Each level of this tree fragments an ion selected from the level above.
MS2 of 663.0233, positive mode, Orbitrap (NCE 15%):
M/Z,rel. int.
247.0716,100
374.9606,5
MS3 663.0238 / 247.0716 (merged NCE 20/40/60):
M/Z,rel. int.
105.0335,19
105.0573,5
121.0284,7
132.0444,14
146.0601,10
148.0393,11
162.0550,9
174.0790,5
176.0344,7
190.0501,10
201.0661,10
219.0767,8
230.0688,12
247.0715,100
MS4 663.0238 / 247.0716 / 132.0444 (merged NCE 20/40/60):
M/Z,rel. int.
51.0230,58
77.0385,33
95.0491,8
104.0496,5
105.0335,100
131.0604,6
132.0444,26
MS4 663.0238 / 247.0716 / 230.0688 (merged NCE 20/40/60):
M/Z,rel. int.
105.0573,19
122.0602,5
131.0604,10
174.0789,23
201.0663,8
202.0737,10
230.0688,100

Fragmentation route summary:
C27H23N2O10S4+, minus C15H12O6S4 gives C12H11N2O4+, minus HO gives C12H10N2O3+
{"adduct": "[M+H]+", "formula": "C27H22N2O10S4", "smiles": "COc1ccc(C(=O)OC2C=COC=C3C2N2C(=O)C4SSSSC2(C(=O)N4C)C3O)cc1Oc1cc(C=O)ccc1O", "name": "Secoemestrin C", "reported_from": "Aspergillus foveolatus"}
